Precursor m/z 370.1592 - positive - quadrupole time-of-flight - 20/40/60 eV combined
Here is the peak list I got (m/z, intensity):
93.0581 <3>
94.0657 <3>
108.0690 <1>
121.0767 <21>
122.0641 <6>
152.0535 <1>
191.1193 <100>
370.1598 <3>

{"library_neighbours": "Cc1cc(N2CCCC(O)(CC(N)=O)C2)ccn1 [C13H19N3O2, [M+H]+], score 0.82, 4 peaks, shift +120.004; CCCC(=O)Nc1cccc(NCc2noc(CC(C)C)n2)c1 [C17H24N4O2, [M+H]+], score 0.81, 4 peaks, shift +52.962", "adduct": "[M+H]+", "neutral_mass": "369.1511", "formula": "C20H23N3O2S", "fragments": "191.1193 C11H15N2O+, 121.0767 C7H9N2+, 93.0581 C6H7N+", "rdbe": "11", "groups": "amide, aniline nitrogen, thioether, benzene ring", "smiles": "CC(C)C(=O)Nc1ccc(NCC(=O)N2CCSc3ccccc32)cc1"}
